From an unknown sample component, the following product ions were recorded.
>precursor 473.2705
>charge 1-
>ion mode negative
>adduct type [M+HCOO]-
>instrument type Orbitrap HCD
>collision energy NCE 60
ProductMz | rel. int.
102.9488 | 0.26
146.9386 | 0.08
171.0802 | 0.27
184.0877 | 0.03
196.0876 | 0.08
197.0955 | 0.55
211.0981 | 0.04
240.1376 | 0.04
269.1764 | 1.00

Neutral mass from [M+HCOO]-: 473.2705 - 44.9982 = 428.2723 Da.
Formula: C23H36N6S, +0.2 ppm, RDBE 9 (one of 31 candidates at 5 ppm).
Key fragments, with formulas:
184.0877 C11H10N3-, loss of C13H27N3O2S
171.0802 C10H9N3-, loss of C14H28N3O2S
What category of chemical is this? Piperazines
The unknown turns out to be D-I03; its formula is C23H36N6S and its SMILES is CCN(CC)CCNC(=S)Nc1ccc2nc(N3CCN(CC)CC3)cc(C)c2c1.
